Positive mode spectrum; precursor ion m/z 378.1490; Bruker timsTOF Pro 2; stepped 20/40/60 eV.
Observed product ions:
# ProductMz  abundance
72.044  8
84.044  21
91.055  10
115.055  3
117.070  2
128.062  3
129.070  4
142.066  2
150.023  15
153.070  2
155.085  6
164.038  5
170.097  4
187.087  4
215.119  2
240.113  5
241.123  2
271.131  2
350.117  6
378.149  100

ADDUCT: [M+H]+
FORMULA: C18H23N3O4S
FRAGMENTS: 350.117 C16H20N3O4S+, 240.113 C14H14N3O+, 187.087 C11H11N2O+, 164.038 C5H10NO3S+, 150.023 C4H8NO3S+, 91.055 C7H7+, 84.044 C4H6NO+, 72.044 C3H6NO+
DIAGNOSTIC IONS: 91.055 = benzyl/tropylium
SMILES: CS(=O)(=O)N1CCOC(c2nnc(C3(Cc4ccccc4)CCC3)o2)C1
